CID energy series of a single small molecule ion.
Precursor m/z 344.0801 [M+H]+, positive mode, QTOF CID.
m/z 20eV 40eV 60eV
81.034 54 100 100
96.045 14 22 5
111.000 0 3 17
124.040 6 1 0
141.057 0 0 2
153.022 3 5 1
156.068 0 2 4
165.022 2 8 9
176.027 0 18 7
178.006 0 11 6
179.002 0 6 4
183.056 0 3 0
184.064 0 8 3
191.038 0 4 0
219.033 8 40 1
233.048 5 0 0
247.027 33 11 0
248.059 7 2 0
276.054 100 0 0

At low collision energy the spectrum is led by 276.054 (C13H11ClN3O2+); at high energy, 81.034 (C5H5O+) takes over.
Fragments	276.054 C13H11ClN3O2+; 247.027 C12H8ClN2O2+; 219.033 C11H8ClN2O+; 178.006 C9H5ClNO+; 111.000 C6H4Cl+; 96.045 C5H6NO+; 81.034 C5H5O+
Formula	C17H14ClN3O3
Smiles	O=C1CC(c2nc(-c3cccc(Cl)c3)no2)CN1Cc1ccco1
Name	4-[3-(3-chlorophenyl)-1,2,4-oxadiazol-5-yl]-1-[(furan-2-yl)methyl]pyrrolidin-2-one
